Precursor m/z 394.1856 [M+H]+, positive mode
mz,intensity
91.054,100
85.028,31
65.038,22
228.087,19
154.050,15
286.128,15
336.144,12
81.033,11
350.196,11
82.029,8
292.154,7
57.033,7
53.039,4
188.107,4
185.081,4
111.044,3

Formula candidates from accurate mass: C16H31F4NOS2 (0.0 ppm), C20H27NO7 (-1.1 ppm), C11H29FN5O7P (-1.4 ppm), C12H29ClFN5O6 (-1.8 ppm), C15H30F3NO5S (-3.4 ppm); 41 CHNOPSFCl formulas within 5 ppm. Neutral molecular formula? C20H27NO7. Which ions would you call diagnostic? 91.054 = benzyl/tropylium. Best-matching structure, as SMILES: CCOC(=O)COC1CC(NC(=O)OCc2ccccc2)C2OC(C)(C)OC12. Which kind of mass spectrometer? Orbitrap ID-X, MSn scans merged into one pseudo-MS2. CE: stepped or merged NCE 15/20/40/60.
